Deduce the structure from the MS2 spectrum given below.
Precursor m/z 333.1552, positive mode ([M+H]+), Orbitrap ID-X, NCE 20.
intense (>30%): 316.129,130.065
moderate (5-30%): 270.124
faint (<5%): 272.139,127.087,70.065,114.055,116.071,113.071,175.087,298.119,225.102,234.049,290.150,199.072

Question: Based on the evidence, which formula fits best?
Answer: C16H20N4O4
Question: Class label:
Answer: Amino acids, peptides, and analogues
Question: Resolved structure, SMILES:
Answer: NC(=O)NCCCC(NC(=O)Cn1ccc2ccccc21)C(=O)O
Question: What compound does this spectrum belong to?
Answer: EiM08-11096
